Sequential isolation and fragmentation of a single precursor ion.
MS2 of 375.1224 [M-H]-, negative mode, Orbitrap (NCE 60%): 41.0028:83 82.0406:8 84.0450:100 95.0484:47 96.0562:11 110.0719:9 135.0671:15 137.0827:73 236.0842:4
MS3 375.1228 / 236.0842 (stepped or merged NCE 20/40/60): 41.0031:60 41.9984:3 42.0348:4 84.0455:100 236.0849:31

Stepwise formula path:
C18H20ClN4O3-, minus C5H5N3O2 gives C13H15ClNO-
Q: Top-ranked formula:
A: C18H21ClN4O3
Q: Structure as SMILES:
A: Cc1nnc2n1CC(C(=O)O)N(C(=O)CC(C)Cc1ccc(Cl)cc1)C2
